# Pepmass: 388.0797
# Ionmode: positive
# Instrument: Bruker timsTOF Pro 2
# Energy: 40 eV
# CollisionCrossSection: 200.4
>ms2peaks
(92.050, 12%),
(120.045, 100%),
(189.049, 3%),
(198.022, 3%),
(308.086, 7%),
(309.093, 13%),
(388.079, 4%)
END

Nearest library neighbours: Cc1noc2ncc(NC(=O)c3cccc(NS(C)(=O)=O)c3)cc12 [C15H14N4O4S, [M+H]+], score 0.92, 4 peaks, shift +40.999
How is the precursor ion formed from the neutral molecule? [M+H]+
Possible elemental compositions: C18H17N3O3S2 (+3.3 ppm), C17H20Cl2FN3S (-3.8 ppm), C14H23ClFNO4S2 (-4.3 ppm), C19H14FNO7 (-7.8 ppm); 169 CHNOPSFCl formulas within 10 ppm
Based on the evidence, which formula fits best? C18H17N3O3S2
Any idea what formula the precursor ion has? C18H18N3O3S2+
Can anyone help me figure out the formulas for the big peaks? 309.093 C17H15N3OS+; 308.086 C17H14N3OS+; 120.045 C7H6NO+; 92.050 C6H6N+
Elucidated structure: CS(=O)(=O)Nc1cccc(C(=O)Nc2ccc3nc(C4CC4)sc3c2)c1
